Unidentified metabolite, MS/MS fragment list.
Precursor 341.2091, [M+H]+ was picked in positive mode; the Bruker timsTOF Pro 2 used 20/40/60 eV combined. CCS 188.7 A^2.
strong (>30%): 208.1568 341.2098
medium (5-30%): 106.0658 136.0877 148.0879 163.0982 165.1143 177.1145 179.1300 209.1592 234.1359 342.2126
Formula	C18H24N6O
Smiles	Cc1nnc(C2CN(C)CC23CN(C(=O)c2[nH]ccc2C2CC2)C3)[nH]1
